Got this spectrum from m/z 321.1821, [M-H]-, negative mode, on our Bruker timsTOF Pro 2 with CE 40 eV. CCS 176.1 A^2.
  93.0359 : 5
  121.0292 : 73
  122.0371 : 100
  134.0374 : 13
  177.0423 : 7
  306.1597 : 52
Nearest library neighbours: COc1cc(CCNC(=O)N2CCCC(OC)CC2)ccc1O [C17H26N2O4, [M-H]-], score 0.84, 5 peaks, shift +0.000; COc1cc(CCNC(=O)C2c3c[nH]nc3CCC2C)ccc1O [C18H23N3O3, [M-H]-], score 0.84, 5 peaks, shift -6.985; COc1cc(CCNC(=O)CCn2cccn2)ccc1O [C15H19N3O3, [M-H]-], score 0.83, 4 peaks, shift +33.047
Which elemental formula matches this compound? C17H26N2O4
Notes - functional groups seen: phenol; methoxy; urea; benzene ring
Identify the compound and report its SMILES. COc1cc(CCNC(=O)N2CCC(C)OC(C)C2)ccc1O
